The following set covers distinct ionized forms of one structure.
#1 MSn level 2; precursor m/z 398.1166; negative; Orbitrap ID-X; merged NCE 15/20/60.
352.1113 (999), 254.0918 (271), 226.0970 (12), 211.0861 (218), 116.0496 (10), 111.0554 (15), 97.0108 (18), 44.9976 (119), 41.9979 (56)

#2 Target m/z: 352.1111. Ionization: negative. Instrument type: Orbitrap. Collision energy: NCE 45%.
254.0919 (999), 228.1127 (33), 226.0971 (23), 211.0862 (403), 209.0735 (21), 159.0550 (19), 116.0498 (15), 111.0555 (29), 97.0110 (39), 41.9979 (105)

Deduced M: 353.1184 from 398.1166 as [M+HCOO]-, 353.1184 from 352.1111 as [M-H]-.
formula: C19H19N3O2S
fragments: from the [M-H]- precursor, 254.0919 C14H12N3O2-, 228.1127 C13H14N3O-, 211.0862 C13H11N2O-, 97.0110 C5H5S-, 41.9979 CNO-
smiles: O=C(Cc1ccsc1)NC1CCN(C(=O)c2ccc3cc[nH]c3c2)C1
